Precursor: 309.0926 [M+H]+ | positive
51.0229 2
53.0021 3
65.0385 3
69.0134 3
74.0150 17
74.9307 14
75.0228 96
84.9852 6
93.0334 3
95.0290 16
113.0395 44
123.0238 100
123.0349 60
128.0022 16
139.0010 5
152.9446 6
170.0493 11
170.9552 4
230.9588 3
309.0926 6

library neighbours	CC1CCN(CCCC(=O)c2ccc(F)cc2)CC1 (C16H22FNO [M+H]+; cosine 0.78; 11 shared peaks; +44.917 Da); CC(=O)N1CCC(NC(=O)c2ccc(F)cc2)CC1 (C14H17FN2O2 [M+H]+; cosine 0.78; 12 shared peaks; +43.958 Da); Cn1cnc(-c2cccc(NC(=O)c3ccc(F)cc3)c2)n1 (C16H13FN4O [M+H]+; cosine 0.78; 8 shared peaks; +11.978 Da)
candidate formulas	C12H13FN6OS (-0.8 ppm), C10H15F2N4O3P (+1.1 ppm), C9H20ClF2N2O3P (-4.8 ppm); 30 CHNOPSFCl formulas within 5 ppm
formula	C12H13FN6OS
fragments	170.0493 C5H8N5S+, 128.0022 C2H2N5S+, 123.0238 C7H4FO+, 95.0290 C6H4F+, 84.9852 C2HN2S+, 75.0228 C6H3+
groups	amide, benzene ring, aryl fluoride
smiles	CCCn1nnc(NC(=S)NC(=O)c2ccc(F)cc2)n1
instrument	Orbitrap ID-X, MSn scans merged into one pseudo-MS2
collision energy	stepped or merged NCE 15/20/40/60
